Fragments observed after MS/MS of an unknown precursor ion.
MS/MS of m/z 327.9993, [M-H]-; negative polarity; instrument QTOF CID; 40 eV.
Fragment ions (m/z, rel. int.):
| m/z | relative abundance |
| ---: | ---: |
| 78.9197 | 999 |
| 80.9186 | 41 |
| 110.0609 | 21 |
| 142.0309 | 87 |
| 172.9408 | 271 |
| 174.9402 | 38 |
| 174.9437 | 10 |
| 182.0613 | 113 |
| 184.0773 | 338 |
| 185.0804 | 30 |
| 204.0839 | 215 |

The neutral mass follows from [M-H]- as 327.9993 + 1.0073 = 329.0066 Da.
The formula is C13H13BrFNO3 (+0.9 ppm, RDBE 7).
MS2 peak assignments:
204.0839 C12H11FNO-, loss of CHBrO2
184.0773 C12H10NO-, loss of CH2BrFO2
182.0613 C12H8NO-, loss of CH4BrFO2
172.9408 C6H3BrF-, loss of C7H9NO3
78.9197 Br-, loss of C13H12FNO3; bromide
Solution: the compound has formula C13H13BrFNO3 and SMILES O=C(O)C1CCCCN1C(=O)c1ccc(Br)c(F)c1.
